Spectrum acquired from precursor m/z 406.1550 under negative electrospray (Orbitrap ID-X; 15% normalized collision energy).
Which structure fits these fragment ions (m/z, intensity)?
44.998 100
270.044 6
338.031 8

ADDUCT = [M+HCOO]-
FORMULA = C17H23N5O2S
GROUPS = amide, piperidine
SMILES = O=C(CC1CCN(c2nnc(-c3ccon3)s2)CC1)NC1CCCC1
